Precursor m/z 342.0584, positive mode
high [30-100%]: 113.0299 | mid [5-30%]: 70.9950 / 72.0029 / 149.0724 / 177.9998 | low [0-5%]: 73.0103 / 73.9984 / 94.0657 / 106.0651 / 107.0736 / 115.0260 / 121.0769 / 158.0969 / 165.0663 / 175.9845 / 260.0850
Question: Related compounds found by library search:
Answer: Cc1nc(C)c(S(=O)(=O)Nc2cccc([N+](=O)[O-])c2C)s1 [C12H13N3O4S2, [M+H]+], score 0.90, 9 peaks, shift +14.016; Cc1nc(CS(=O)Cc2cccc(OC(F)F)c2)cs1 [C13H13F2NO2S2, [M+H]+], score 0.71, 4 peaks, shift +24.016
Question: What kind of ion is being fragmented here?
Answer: [M+H]+
Question: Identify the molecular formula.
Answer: C13H15N3O4S2
Question: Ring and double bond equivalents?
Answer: 8
Question: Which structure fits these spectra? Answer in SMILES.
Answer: Cc1nc(C)c(S(=O)(=O)Nc2c(C)ccc([N+](=O)[O-])c2C)s1
Question: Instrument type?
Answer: Bruker timsTOF Pro 2
Question: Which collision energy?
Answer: 40 eV
Question: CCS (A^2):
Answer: 171.2
